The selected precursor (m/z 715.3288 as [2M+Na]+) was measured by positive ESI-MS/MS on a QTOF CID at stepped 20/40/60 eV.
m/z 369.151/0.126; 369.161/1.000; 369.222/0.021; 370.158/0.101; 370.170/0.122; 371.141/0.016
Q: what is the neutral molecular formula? C19H23FN2O3.
